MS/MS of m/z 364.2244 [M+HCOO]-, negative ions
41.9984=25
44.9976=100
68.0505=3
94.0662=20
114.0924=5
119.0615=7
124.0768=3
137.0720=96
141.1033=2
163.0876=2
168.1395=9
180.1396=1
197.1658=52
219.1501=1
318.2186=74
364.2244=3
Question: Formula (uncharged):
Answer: C18H29N3O2
Question: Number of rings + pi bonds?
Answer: 6
Question: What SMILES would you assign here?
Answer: CCCCNC(=O)CC1CCN(C(=O)c2[nH]c(C)cc2C)CC1
Question: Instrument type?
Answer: Orbitrap ID-X, MSn scans merged into one pseudo-MS2
Question: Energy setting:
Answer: stepped or merged NCE 15/20/40/60
